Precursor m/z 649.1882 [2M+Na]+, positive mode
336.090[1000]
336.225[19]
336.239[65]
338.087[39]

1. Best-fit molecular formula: C15H15N5OS
2. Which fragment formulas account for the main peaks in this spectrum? 336.090 C15H15N5NaOS+
3. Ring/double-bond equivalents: 11
4. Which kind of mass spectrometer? Bruker timsTOF Pro 2
5. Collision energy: 20 eV
6. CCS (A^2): 244.4
